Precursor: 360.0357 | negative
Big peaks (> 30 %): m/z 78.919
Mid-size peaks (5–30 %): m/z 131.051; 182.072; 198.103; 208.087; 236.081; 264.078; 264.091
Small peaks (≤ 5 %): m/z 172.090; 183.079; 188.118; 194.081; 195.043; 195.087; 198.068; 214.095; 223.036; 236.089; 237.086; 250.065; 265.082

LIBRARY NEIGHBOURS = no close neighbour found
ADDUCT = [M-H]-
NEUTRAL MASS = 361.0426
FORMULA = C16H16BrN3O2
FRAGMENTS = 264.078 C15H10N3O2-; 182.072 C11H8N3-; 78.919 Br-
DIAGNOSTIC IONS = 78.919 = bromide
SMILES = CC(C)(C)c1nc2cc(NC(=O)c3ccc(Br)o3)ccc2[nH]1
INSTRUMENT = Bruker timsTOF Pro 2
COLLISION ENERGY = 60 eV
CCS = 183.0
